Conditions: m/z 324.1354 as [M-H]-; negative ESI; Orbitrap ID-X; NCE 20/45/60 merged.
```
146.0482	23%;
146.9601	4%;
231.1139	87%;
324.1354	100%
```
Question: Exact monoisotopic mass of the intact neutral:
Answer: 325.1426
Question: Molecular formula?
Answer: C18H19N3O3
Question: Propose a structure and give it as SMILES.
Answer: Cc1cc(NC(=O)CC(C)C)cc(-c2nc3ncccc3o2)c1O
Question: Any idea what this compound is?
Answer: N-[4-hydroxy-3-methyl-5-([1,3]oxazolo[4,5-b]pyridin-2-yl)phenyl]-3-methylbutanamide
